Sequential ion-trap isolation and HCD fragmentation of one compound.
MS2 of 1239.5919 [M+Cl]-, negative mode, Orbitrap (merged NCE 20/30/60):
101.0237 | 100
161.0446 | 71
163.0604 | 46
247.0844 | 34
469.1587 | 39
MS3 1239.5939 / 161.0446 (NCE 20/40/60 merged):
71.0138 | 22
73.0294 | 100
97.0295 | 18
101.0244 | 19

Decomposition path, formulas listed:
C59H96ClO25-, minus C53H87ClO20 gives C6H9O5-
- MolecularFormula: C59H96O25
- Molecule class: Prenol lipids
- Structural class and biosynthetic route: Terpenoids / Triterpenoids
- Structure, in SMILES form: CC1OC(OC2C(CO)OC(OCC3OC(OC(=O)C45CCC(C)(C)CC4C4=CCC6C7(C)CCC(OC8OCC(O)C(O)C8OC8OC(C)C(O)C(O)C8O)C(C)(C)C7CCC6(C)C4(C)CC5)C(O)C(O)C3O)C(O)C2O)C(O)C(O)C1O
- Name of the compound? Hederasaponin B
